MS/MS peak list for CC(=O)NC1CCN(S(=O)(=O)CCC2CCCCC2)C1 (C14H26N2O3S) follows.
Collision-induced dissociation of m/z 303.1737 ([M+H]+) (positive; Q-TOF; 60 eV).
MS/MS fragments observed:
116.018:4 115.033:7 87.092:32 86.005:2 83.086:24 70.065:100 69.070:63 69.057:10 68.049:35 67.054:2
